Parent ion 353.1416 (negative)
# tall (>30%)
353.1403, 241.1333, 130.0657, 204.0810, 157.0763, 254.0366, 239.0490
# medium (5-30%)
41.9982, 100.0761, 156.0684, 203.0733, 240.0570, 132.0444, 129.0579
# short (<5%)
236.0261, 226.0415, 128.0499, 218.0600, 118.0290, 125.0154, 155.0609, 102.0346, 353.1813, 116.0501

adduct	[M-H]-
candidate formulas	C13H27ClN4O3S (-1.0 ppm), C13H24ClF5N2O (-2.4 ppm), C12H19FN10S (-2.9 ppm), C21H23ClN2O (-2.9 ppm), C8H22ClF3N8O2 (-5.0 ppm); 34 CHNOPSFCl formulas within 5 ppm
formula	C21H23ClN2O
class	Indoles and derivatives / Indoles
smiles	CC(C)CC(=O)NCC(c1ccccc1Cl)c1c[nH]c2ccccc12
instrument	Orbitrap ID-X, MSn scans merged into one pseudo-MS2
collision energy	merged NCE 20/30/40/60
